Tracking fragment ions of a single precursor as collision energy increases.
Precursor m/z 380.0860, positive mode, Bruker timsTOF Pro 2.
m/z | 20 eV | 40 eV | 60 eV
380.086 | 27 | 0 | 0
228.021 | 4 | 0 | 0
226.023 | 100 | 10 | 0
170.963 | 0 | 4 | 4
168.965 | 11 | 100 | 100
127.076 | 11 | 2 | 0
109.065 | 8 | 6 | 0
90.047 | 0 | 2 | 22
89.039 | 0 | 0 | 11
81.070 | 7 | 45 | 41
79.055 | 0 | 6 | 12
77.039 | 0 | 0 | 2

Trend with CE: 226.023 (C10H13BrN+) dominant early, 168.965 (C7H6Br+) dominant late.
ADDUCT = [M+H]+
FRAGMENTS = 226.023 C10H13BrN+; 168.965 C7H6Br+; 127.076 C7H11O2+; 90.047 C7H6+; 89.039 C7H5+; 81.070 C6H9+; 79.055 C6H7+
FORMULA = C18H22BrNO3
SMILES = Brc1cccc(CN(C(=O)C2CCC(C(=O)O)CC2)C2CC2)c1
